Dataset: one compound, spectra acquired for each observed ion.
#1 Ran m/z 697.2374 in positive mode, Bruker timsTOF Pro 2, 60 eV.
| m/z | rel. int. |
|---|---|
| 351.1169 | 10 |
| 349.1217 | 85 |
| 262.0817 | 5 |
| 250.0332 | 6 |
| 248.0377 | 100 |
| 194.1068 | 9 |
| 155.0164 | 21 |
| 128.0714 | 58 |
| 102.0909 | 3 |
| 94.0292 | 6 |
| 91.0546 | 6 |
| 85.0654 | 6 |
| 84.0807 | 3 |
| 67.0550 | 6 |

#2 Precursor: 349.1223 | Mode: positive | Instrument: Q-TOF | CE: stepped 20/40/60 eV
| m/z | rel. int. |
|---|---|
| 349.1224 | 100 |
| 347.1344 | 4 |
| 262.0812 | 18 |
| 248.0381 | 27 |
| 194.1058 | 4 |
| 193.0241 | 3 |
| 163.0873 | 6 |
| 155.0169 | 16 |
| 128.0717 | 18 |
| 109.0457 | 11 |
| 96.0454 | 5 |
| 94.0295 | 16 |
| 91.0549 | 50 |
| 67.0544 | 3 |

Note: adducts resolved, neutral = 348.1151 from 697.2374 as [2M+H]+, 348.1150 from 349.1223 as [M+H]+.
1. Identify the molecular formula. C17H20N2O4S
2. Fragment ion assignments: from the [M+H]+ precursor, 248.0381 C12H10NO3S+, 155.0169 C7H7O2S+, 128.0717 C6H10NO2+, 94.0295 C5H4NO+, 91.0549 C7H7+
3. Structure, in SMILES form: C1CN(C(=O)c2ccn(S(=O)(=O)c3ccc(C)cc3)c2)CC1CO
